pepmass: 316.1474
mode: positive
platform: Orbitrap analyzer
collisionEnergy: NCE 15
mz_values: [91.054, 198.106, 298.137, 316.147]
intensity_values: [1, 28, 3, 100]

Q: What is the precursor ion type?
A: [M+H]+
Q: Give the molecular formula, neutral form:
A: C17H21N3OS
Q: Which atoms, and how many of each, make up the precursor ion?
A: C17H22N3OS+
Q: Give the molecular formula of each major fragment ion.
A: 198.106 C9H16N3S+
Q: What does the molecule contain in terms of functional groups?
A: amide, benzene ring, piperidine
Q: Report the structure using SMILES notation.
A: CCc1nnc(C2CCN(C(=O)Cc3ccccc3)CC2)s1
